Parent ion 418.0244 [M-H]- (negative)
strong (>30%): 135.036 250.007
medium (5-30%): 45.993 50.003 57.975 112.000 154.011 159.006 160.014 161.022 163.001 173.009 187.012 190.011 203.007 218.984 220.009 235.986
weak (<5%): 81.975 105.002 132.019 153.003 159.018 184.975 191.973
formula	C14H9F4N5O4S
fragments	159.018 C6H2F3N2-, 57.975 CNS-, 45.993 NO2-
smiles	c1([N+](=O)[O-])cc(C(F)(F)F)cc([N+](=O)[O-])c1NNC(=S)Nc1ccc(F)cc1
instrument	Orbitrap ID-X
collision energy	60% (normalized)
